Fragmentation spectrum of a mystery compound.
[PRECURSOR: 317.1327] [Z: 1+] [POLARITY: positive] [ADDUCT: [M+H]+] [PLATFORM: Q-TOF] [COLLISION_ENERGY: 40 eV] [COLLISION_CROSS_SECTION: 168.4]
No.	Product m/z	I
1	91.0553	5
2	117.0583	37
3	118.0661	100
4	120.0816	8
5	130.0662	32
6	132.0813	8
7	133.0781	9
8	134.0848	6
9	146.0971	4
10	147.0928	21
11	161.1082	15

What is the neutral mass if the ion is [M+H]+? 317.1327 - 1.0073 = 316.1254 Da.
Within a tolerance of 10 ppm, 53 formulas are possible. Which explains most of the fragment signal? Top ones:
C10H20N8S2 +0.6 ppm, 100%
C12H15F3N6O -1.6 ppm, 100%
C17H20N2O2S +2.8 ppm, 100%
Coverage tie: C17H20N2O2S and C10H20N8S2. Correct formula C17H20N2O2S, mass error +2.8 ppm, RDBE 9.
Taking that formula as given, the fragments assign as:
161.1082 C10H13N2+, loss of C7H8O2S
147.0928 C9H11N2+, loss of C8H10O2S
130.0662 C9H8N+, loss of C8H13NO2S
118.0661 C8H8N+, loss of C9H13NO2S
117.0583 C8H7N+, loss of C9H14NO2S
Answer: 4-methyl-1-(3-methylbenzenesulfonyl)-2,3,4,5-tetrahydro-1H-1,4-benzodiazepine; C17H20N2O2S; Cc1cccc(S(=O)(=O)N2CCN(C)Cc3ccccc32)c1
